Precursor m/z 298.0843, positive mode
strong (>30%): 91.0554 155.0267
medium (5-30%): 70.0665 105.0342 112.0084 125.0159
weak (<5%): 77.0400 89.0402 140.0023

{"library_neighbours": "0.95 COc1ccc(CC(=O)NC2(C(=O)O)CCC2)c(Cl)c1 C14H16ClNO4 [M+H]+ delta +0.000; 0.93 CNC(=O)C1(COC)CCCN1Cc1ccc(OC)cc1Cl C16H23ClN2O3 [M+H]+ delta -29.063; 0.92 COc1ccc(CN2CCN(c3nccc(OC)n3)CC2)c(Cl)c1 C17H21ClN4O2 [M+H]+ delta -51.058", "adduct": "[M+H]+", "candidate_formulas": "C14H16ClNO4 (+0.8 ppm), C12H12F5NO2 (-6.0 ppm), C13H11N7S (-8.9 ppm); 46 CHNOPSFCl formulas within 10 ppm", "formula": "C14H16ClNO4", "diagnostic_ions": "125.0159 = chlorobenzyl, 91.0554 = benzyl/tropylium, 77.0400 = phenyl, 70.0665 = pyrrolinium (proline/pyrrolidine immonium)", "smiles": "COc1ccc(CC(=O)N2CCCC2C(=O)O)c(Cl)c1", "instrument": "Bruker timsTOF Pro 2", "collision_energy": "60 eV", "ccs": "164.4"}
